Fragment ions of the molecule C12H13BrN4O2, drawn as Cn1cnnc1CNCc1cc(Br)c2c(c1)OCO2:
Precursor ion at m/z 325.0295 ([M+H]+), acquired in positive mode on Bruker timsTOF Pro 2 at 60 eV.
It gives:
high [30-100%]: 212.955 [C8H6BrO2+]; 182.945 [C7H4BrO+]; 154.950 [C6H4Br+]; 78.048 [C6H6+]
mid [5-30%]: 156.966 [C6H6Br+]; 84.057 [C3H6N3+]; 77.040 [C6H5+]; 76.032 [C6H4+]; 75.024 [C6H3+]
low [0-5%]: 142.949 [C5H4Br+]; 134.036; 74.016 [C6H2+]
CCS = 157.4
